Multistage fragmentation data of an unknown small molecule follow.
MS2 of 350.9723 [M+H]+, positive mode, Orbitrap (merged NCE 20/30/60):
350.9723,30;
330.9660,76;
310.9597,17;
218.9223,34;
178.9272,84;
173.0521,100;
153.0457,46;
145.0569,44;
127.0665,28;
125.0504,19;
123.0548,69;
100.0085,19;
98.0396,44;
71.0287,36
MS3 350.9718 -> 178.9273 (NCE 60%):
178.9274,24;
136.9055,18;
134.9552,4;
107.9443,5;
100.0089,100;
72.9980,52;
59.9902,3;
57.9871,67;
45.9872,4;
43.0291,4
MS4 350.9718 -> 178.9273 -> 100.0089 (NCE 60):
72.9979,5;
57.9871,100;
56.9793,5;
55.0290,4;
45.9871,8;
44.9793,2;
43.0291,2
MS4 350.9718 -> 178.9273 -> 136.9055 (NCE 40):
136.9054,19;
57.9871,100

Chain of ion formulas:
C10H10BrF2N4OS+ -(C7H6F2N2O)-> C3H4BrN2S+ -(Br)-> C3H4N2S+
C10H10BrF2N4OS+ -(C7H6F2N2O)-> C3H4BrN2S+ -(CH2N2)-> C2H2BrS+
Formula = C10H9BrF2N4OS
Smiles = C(=O)(Cn1nc(C(F)F)cc1C)Nc1ncc(Br)s1
Name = N-(5-bromo-1,3-thiazol-2-yl)-2-[3-(difluoromethyl)-5-methyl-1H-pyrazol-1-yl]acetamide
